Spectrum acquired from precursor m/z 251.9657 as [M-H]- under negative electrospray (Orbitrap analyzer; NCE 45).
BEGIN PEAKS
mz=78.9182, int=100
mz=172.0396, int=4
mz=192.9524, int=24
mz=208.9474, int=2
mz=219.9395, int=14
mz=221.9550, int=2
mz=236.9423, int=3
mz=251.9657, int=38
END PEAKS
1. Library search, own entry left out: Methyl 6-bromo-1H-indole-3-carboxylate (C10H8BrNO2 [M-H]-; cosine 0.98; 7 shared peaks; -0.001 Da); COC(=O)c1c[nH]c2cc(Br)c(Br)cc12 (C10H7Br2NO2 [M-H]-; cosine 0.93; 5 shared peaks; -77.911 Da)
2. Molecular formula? C10H8BrNO2
3. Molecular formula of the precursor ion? C10H7BrNO2-
4. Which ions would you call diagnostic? 78.9182 = bromide
5. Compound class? Organoheterocyclic compounds > Indoles and derivatives
6. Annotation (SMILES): COC(=O)c1c[nH]c2ccc(Br)cc12
